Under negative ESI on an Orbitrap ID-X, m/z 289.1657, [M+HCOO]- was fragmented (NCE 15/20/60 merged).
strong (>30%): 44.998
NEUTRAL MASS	244.1675
PRECURSOR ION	C14H25O6-
FRAGMENTS	44.998 CHO2-
FORMULA	C13H24O4
RDBE	2
CLASS	Fatty alcohols
GROUPS	lactone; alcohol
SMILES	CC(C)CCCCC(O)C1CC(CO)OC1=O
